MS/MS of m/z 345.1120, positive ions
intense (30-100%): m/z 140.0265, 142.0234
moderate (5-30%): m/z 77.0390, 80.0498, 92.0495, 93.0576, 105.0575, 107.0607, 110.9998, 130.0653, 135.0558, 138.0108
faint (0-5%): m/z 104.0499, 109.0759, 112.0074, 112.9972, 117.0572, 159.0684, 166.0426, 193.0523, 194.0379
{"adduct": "[M+H]+", "candidate_formulas": "C20H18F2OS (+0.2 ppm), C17H17ClN4O2 (+2.1 ppm), C17H16F4O3 (+3.4 ppm), C12H17FN6O3S (-5.7 ppm), C22H17ClN2 (-9.6 ppm); 92 CHNOPSFCl formulas within 10 ppm", "formula": "C17H17ClN4O2", "fragments": "140.0265 C7H7ClN+, 135.0558 C7H7N2O+, 93.0576 C6H7N+", "name": "3-[1-(4-chlorophenyl)-2-oxopyrrolidin-3-yl]-1-[(pyridin-4-yl)methyl]urea", "smiles": "O=C(NCc1ccncc1)NC1CCN(c2ccc(Cl)cc2)C1=O", "instrument": "Bruker timsTOF Pro 2", "collision_energy": "60 eV", "ccs": "178.3"}
